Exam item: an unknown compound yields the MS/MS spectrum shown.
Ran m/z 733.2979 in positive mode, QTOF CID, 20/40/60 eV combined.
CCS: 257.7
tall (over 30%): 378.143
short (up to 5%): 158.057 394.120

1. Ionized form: [2M+Na]+
2. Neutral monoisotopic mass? 355.1532
3. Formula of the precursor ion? C38H42N6NaO8+
4. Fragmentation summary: 378.143 C19H21N3NaO4+, 158.057 C8H9NNaO+
5. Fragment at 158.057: C8H9NNaO+
6. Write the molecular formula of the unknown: C19H21N3O4
7. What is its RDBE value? 11
8. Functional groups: amide, benzene ring, pyridine
9. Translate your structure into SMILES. CC(=O)N1CC(C(=O)NCc2c(C)cc(C)[nH]c2=O)Oc2ccccc21
10. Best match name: 4-acetyl-N-[(4,6-dimethyl-2-oxo-1,2-dihydropyridin-3-yl)methyl]-3,4-dihydro-2H-1,4-benzoxazine-2-carboxamide
